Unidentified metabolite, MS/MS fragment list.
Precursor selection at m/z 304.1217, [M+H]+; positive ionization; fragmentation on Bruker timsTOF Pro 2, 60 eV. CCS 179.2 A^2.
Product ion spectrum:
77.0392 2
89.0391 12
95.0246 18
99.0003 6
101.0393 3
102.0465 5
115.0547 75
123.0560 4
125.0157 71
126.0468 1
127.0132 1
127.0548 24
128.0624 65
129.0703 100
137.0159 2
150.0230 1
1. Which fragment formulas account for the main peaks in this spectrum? 129.0703 C10H9+, 125.0157 C7H6Cl+, 115.0547 C9H7+
2. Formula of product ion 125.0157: C7H6Cl+
3. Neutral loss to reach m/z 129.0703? C6H10ClN3O
4. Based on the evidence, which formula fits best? C16H18ClN3O
5. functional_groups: amide; benzene ring; pyrazole; aryl chloride
6. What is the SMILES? CCn1cc(C(=O)NC2CC(c3ccccc3Cl)C2)cn1
